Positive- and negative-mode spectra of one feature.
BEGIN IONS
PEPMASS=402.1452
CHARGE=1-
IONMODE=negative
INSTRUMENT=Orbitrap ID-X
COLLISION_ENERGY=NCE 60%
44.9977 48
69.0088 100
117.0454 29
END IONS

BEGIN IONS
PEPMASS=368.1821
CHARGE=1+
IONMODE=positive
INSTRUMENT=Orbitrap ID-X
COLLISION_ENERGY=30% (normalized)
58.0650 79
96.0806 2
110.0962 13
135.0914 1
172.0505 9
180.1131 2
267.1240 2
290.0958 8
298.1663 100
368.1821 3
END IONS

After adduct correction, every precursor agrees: 367.1758 from 402.1452 as [M+Cl]-; 367.1748 from 368.1821 as [M+H]+.
- Neutral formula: C18H21N7O2
- What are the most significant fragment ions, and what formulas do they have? from the [M+Cl]- precursor, 69.0088 C2HN2O-
- Propose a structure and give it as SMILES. O=C(NCC1CCCN(Cc2ncon2)C1)c1cccc(-n2cncn2)c1
